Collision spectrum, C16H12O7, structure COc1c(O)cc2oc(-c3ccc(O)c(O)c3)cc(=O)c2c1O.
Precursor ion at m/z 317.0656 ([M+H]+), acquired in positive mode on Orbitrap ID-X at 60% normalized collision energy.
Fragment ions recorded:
High, above 30% of base peak:
140.011, 168.006, 186.016, 302.043
Mid, 5-30%:
84.021, 112.016, 137.023, 169.013
